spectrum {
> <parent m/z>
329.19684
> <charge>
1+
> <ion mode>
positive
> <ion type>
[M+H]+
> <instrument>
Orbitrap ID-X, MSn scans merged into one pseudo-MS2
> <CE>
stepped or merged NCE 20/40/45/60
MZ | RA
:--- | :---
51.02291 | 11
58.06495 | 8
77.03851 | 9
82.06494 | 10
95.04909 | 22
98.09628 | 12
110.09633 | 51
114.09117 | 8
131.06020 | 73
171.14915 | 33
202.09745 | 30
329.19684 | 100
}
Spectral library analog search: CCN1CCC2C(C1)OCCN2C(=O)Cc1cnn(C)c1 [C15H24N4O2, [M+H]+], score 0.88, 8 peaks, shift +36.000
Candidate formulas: C15H28ClF3N2 (+0.8 ppm), C10H28N6O4S (+0.9 ppm), C18H24N4O2 (-1.1 ppm), C13H25ClN8 (+1.5 ppm), C12H30Cl2N6 (-4.1 ppm); 16 CHNOPSFCl formulas within 5 ppm
Write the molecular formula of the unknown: C18H24N4O2
Which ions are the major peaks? 171.14915 C9H19N2O+, 131.06020 C8H7N2+, 110.09633 C7H12N+
Which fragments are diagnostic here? 77.03851 = phenyl
Assigned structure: CCN1CCC2OCCN(C(=O)Cc3ccc4cn[nH]c4c3)C2C1
